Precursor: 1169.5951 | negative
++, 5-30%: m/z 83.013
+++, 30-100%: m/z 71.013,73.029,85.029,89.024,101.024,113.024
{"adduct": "[M+HCOO]-", "formula": "C54H92O24", "fragments": "113.024 C5H5O3-; 101.024 C4H5O3-; 89.024 C3H5O3-; 85.029 C4H5O2-; 83.013 C4H3O2-; 73.029 C3H5O2-; 71.013 C3H3O2-", "diagnostic_ions": "113.024 = hexuronic-acid or hexose ring fragment", "rdbe": "9", "class": "Steroids and steroid derivatives / Steroidal glycosides", "np_class": "Terpenoids > Triterpenoids", "smiles": "CC(CCC(OC1OC(COC2OC(CO)C(O)C(O)C2O)C(O)C(O)C1O)C(C)(C)O)C1CCC2(C)C3CC=C4C(CCC(OC5OC(COC6OC(CO)C(O)C(O)C6O)C(O)C(O)C5O)C4(C)C)C3(C)C(O)CC12C", "name": "Mogroside IV-A", "instrument": "Orbitrap ID-X", "collision_energy": "NCE 60"}
